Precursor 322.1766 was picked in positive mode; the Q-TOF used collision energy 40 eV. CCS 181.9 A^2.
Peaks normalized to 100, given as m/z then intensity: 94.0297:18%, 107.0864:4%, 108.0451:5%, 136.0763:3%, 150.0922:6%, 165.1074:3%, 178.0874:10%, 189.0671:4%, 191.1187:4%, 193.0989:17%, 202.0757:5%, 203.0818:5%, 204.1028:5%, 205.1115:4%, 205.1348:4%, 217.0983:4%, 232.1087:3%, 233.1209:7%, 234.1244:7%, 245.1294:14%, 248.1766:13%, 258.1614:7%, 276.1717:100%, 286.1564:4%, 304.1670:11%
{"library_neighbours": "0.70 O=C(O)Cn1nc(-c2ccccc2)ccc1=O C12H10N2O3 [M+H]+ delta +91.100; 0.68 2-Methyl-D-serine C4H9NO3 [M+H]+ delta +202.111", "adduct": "[M+H]+", "candidate_formulas": "C9H23N9O2S (-0.7 ppm), C16H23N3O4 (+1.5 ppm), C16H24ClN5 (-8.4 ppm), C11H21F2N7O2 (-9.8 ppm); 26 CHNOPSFCl formulas within 10 ppm", "formula": "C16H23N3O4", "smiles": "CC(C)Cc1cc(C(=O)N2CCN(C)C(=O)C2CO)cc(O)n1"}
